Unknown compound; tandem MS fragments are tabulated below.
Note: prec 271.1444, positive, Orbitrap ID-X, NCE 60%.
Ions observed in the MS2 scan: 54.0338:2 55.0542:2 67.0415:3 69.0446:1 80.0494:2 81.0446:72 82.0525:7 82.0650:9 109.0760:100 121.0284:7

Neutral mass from [M+H]+: 271.1444 - 1.0073 = 270.1371 Da.
10 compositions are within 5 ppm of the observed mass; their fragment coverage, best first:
C16H18N2O2 +1.1 ppm, 100%
C9H18N8S -1.4 ppm, 100%
C13H19FN2O3 -3.1 ppm, 100%
C11H19ClN6 +4.3 ppm, 97%
C11H21F3N2S -2.3 ppm, 12%
No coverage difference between C16H18N2O2 and C9H18N8S was observed; formula = C16H18N2O2 (+1.1 ppm, RDBE 9).
Fragment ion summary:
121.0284 C7H5O2+, loss of C9H14N2
109.0760 C6H9N2+, loss of C10H10O2
82.0525 C4H6N2+, loss of C12H13O2
81.0446 C4H5N2+, loss of C12H14O2
On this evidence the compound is ciproxifan (C16H18N2O2), SMILES C(CCc1cnc[nH]1)Oc1ccc(C(=O)C2CC2)cc1.
